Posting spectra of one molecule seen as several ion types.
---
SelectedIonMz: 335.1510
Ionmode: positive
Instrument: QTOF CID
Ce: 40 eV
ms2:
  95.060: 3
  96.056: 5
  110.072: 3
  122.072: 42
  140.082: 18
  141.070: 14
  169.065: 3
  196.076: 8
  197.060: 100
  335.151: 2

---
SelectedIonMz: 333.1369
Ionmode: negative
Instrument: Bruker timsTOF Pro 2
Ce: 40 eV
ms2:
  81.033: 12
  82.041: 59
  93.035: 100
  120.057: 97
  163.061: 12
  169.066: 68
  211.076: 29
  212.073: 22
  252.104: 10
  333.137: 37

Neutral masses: 334.1437 from 335.1510 as [M+H]+, 334.1442 from 333.1369 as [M-H]-.
FORMULA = C19H18N4O2
FRAGMENTS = from the [M-H]- precursor, 211.076 C14H11O2-; 169.066 C12H9O-; 120.057 C6H6N3-; 93.035 C6H5O-; 82.041 C3H4N3-
SMILES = c1cc(C(=O)NC2CCc3ncnn3C2)ccc1Oc1ccccc1
